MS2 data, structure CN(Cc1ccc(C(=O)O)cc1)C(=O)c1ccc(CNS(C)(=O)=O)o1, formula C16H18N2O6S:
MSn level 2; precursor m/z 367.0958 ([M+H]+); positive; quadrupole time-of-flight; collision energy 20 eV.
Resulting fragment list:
ions <- data.frame(mz = c(81.0337, 135.0444, 138.0554, 203.0707, 215.0709, 242.0818, 244.0972, 260.0920, 272.0922, 292.0644, 349.0854, 367.0963),
  intensity = c(14, 21, 5, 11, 13, 3, 4, 29, 66, 28, 100, 79),
  ion = c("C5H5O+", "C8H7O2+", "C7H8NO2+", NA, NA, "C14H12NO3+", "C14H14NO3+", "C14H14NO4+", "C15H14NO4+", "C14H14NO4S+", "C16H17N2O5S+", "C16H19N2O6S+"))
CCS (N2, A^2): 185.8
